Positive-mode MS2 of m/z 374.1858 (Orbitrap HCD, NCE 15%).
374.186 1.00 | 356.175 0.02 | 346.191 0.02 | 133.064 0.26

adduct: [M+H]+
candidate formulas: C23H23N3O2 (-1.3 ppm), C14H29ClFN3O5 (+1.5 ppm), C17H28ClF4NO (-2.8 ppm), C16H28FN5S2 (+4.0 ppm); 33 CHNOPSFCl formulas within 5 ppm
formula: C23H23N3O2
fragments: 133.064 C9H9O+
rdbe: 14
smiles: O=C(C1OCCc2ccccc21)N1CCC(c2ccc3cccnc3n2)CC1
